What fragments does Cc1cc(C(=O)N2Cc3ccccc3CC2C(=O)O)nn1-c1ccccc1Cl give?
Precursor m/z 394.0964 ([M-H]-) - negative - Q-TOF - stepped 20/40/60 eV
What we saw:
394.0971 [999] 191.0385 [363] 350.1074 [208] 314.1312 [208] 238.0990 [181] 155.0615 [111] 126.0121 [71] 130.0660 [37] 157.0768 [27]
CCS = 198.0
